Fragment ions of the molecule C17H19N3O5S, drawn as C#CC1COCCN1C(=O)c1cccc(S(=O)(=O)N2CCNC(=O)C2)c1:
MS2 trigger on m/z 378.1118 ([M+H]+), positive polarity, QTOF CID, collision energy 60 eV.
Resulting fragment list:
105.034 100
77.039 38
99.055 26
121.029 25
215.094 19
104.026 19
115.055 15
93.034 13
168.996 11
120.021 11
76.031 8
92.026 7
65.039 5
71.061 5
Collision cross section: 182.2
